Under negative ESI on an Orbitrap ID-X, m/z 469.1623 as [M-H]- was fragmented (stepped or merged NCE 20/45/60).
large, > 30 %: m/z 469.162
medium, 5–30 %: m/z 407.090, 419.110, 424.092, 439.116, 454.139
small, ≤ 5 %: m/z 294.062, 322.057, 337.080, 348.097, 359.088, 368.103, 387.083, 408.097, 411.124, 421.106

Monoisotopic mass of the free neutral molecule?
470.1714
What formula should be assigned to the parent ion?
C22H22FN6O5-
Determine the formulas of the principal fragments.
454.139 C21H19FN6O5-, 439.116 C20H16FN6O5-, 419.110 C20H15N6O5-, 359.088 C18H11N6O3-
What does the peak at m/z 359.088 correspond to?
C18H11N6O3-
What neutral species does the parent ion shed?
CH3 (a methyl radical) to 454.139
Give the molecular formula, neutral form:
C22H23FN6O5
Calc. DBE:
14
Which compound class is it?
Benzene and substituted derivatives / Aniline and substituted anilines
Key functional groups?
lactam; methoxy; aniline nitrogen; benzene ring; pyridine; pyrimidine; aryl fluoride
SMILES:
c1(Nc2cc(OC)c(OC)c(OC)c2)ncc(F)c(Nc2ccc3c(n2)NC(=O)C(C)(C)O3)n1
